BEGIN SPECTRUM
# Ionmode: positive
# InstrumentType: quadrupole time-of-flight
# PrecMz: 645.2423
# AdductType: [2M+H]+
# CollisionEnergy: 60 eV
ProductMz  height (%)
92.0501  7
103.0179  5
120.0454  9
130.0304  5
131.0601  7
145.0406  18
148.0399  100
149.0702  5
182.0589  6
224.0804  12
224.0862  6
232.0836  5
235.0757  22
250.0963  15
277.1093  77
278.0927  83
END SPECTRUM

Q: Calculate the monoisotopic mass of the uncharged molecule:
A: 322.1178
Q: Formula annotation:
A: C16H14N6O2
Q: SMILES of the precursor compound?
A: Cc1ccc(NC(=O)c2cccc(C(N)=O)c2)cc1-n1cnnn1
